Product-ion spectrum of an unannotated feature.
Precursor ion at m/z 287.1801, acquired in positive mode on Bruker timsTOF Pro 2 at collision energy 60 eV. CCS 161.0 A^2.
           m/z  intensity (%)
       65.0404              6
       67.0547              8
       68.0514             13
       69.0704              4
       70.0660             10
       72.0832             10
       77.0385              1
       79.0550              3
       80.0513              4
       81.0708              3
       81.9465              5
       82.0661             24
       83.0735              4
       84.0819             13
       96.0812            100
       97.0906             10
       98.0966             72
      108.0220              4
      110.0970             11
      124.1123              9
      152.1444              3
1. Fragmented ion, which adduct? [M+H]+
2. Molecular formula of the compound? C14H26N2O2S
3. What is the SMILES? O=S(=O)(CC1CC1)N1CCCC(N2CCCC2)CC1
4. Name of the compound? 1-cyclopropylmethanesulfonyl-4-(pyrrolidin-1-yl)azepane
